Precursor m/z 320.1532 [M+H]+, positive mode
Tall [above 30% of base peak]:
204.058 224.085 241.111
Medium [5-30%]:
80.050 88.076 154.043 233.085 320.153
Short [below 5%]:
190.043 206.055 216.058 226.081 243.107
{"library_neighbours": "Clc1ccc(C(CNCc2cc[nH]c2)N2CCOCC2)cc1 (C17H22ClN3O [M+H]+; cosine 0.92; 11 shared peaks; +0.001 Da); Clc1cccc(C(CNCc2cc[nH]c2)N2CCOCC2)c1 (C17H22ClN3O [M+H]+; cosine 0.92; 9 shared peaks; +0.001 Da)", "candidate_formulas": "C17H22ClN3O (+2.5 ppm), C14H22FNO6 (+8.8 ppm), C9H23F2N5O3S (-9.5 ppm); 33 CHNOPSFCl formulas within 10 ppm", "formula": "C17H22ClN3O", "neutral_losses": "C4H9NO (morpholine) to 233.085", "rdbe": "8", "smiles": "Clc1ccccc1C(CNCc1cc[nH]c1)N1CCOCC1", "instrument": "Bruker timsTOF Pro 2", "collision_energy": "20 eV", "ccs": "169.1"}
